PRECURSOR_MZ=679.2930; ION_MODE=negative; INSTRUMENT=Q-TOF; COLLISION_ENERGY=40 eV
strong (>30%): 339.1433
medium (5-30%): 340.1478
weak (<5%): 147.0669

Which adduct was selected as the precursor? [2M-H]-
Exact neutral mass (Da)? 340.1511
Predicted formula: C16H19F3N4O
Give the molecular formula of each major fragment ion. 339.1433 C16H18F3N4O-; 147.0669 C7H7N4-
SMILES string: O=C(CC1CCC(C(F)(F)F)CC1)NCc1nc2cccnc2[nH]1
